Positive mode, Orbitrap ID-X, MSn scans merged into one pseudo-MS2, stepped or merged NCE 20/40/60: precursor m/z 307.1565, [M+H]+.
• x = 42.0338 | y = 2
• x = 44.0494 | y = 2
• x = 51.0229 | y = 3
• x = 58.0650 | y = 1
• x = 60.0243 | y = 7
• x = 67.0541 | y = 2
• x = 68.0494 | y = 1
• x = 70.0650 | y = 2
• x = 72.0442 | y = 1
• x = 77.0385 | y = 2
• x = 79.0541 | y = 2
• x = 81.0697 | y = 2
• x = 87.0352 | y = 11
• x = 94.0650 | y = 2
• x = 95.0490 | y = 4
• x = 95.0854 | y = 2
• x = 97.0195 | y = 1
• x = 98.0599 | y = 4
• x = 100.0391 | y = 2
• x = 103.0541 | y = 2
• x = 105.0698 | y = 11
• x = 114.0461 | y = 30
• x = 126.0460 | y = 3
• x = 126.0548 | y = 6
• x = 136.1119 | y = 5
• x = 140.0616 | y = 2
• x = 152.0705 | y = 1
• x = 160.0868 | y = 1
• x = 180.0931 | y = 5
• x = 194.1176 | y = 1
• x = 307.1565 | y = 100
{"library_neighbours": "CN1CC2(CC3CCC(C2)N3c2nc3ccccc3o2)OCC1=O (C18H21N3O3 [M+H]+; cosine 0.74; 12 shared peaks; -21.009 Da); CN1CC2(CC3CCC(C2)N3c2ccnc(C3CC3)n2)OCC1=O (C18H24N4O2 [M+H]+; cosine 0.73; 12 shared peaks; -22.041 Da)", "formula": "C15H19FN4O2", "fragments": "126.0548 C6H8NO2+, 114.0461 C4H5FN3+, 105.0698 C8H9+", "groups": "lactam, piperidine, morpholine, pyrrolidine, pyrimidine, aryl fluoride", "smiles": "C12CCC(CC3(C1)CN(C)C(=O)CO3)N2c1ncncc1F"}
